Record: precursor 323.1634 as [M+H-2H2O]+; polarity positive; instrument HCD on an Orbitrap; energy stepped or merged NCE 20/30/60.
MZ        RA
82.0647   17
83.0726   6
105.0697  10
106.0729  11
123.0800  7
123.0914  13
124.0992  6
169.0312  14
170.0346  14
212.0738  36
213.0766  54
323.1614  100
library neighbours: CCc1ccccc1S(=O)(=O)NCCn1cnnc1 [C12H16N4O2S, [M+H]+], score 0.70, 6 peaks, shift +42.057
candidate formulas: C13H30N2O7S (-0.3 ppm), C16H26F4O4 (+1.5 ppm), C19H28F2O2S (-1.5 ppm), C21H26O5 (-2.2 ppm); 31 CHNOPSFCl formulas within 5 ppm
formula: C21H26O5
fragments: 123.0800 C8H11O+; 105.0697 C8H9+
class: Organoheterocyclic compounds > Benzodioxoles
groups: ester, benzene ring
smiles: C1(C)C=C(C)C2C(c3ccc4c(c3)OCO4)OCC1(COC(C)=O)C2C
